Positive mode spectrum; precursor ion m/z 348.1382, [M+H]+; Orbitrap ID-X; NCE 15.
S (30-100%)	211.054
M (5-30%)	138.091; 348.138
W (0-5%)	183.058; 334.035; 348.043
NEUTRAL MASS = 347.1304
PRECURSOR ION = C17H22N3O3S+
FRAGMENTS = 211.054 C9H11N2O2S+, 138.091 C8H12NO+
FORMULA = C17H21N3O3S
RDBE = 9
GROUPS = amide; thioether; benzene ring; pyrimidine
SMILES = CCCc1cc(=O)nc(SCC(=O)Nc2ccc(OCC)cc2)[nH]1
